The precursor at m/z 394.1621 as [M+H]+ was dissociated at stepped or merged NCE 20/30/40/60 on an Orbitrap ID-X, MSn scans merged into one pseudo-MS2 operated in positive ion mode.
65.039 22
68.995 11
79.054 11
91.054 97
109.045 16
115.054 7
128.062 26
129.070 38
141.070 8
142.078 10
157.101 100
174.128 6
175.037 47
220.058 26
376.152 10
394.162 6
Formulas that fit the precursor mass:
C11H20F5N7O3 (+0.1 ppm), C21H22F3NO3 (-0.9 ppm), C16H25F6NOS (-3.3 ppm), C17H24N5O4P (-4.5 ppm); 60 CHNOPSFCl formulas within 5 ppm
Based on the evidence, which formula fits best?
C21H22F3NO3
Diagnostic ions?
91.054 = benzyl/tropylium
Connectivity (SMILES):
O=C(Cc1ccc(OC(F)(F)F)cc1)NC1CCC(O)(c2ccccc2)CC1
